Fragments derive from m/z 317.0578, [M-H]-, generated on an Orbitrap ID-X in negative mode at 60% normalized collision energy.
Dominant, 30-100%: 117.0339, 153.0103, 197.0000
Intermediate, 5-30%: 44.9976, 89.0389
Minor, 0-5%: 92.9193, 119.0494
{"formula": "C17H15ClO4", "smiles": "O=C(C=Cc1ccc(Cl)c(O)c1)OCCc1cccc(O)c1"}
